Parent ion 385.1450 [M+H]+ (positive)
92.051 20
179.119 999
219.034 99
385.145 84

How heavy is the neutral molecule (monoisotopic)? 384.1368. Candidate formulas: C18H20N6O2S (+2.3 ppm), C17H22ClF5N2 (-3.8 ppm), C10H21FN8O5S (+9.8 ppm); 126 CHNOPSFCl formulas within 10 ppm. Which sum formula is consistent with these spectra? C18H20N6O2S. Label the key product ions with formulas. 219.034 C9H7N4OS+, 179.119 C10H15N2O+. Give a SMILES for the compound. COCCN(Cc1cccnc1)Cc1nnc2n(C)c(=O)c3sccc3n12. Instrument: Bruker timsTOF Pro 2. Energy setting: 20 eV. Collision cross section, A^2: 185.2.
